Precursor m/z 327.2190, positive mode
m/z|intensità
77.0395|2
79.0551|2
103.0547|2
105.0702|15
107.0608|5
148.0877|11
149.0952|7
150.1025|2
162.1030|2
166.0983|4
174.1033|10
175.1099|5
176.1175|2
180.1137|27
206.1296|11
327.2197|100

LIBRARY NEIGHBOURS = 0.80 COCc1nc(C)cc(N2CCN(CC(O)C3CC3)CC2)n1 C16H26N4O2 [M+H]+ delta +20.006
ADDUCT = [M+H]+
FORMULA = C19H26N4O
FRAGMENTS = 206.1296 C11H16N3O+, 180.1137 C9H14N3O+, 105.0702 C8H9+
RDBE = 9
NAME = 2-(methoxymethyl)-4-methyl-6-[4-(2-phenylethyl)piperazin-1-yl]pyrimidine
SMILES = COCc1nc(C)cc(N2CCN(CCc3ccccc3)CC2)n1
INSTRUMENT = Bruker timsTOF Pro 2
COLLISION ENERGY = 20/40/60 eV combined
